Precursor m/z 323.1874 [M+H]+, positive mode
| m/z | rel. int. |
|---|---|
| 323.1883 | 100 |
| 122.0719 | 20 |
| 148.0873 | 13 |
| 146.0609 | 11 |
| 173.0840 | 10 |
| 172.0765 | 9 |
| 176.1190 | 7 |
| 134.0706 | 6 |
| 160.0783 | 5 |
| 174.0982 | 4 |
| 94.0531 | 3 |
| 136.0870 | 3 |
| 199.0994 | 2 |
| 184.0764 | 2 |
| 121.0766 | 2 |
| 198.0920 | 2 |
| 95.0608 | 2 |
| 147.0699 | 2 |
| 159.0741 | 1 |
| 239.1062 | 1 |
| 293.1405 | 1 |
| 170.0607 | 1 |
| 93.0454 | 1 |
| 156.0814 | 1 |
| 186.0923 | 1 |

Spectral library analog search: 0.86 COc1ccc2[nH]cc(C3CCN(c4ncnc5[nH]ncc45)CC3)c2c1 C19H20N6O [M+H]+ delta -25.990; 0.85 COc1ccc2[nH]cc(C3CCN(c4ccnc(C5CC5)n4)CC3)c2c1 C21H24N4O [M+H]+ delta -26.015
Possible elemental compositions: C19H22N4O (+2.4 ppm), C13H24F2N4O3 (-4.7 ppm), C14H28FN2O3P (-6.3 ppm), C13H27ClN4O3 (+9.2 ppm); 25 CHNOPSFCl formulas within 10 ppm
Formula: C19H22N4O
What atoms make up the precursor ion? C19H23N4O+
Annotate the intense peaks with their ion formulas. 176.1190 C10H14N3+; 172.0765 C11H10NO+; 160.0783 C10H10NO+; 148.0873 C8H10N3+; 146.0609 C9H8NO+; 134.0706 C7H8N3+; 122.0719 C6H8N3+; 94.0531 C5H6N2+
Molecular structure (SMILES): COc1ccc2[nH]cc(C3CCN(c4cc(C)ncn4)CC3)c2c1
Instrument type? Bruker timsTOF Pro 2
CE: stepped 20/40/60 eV
CCS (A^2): 183.5
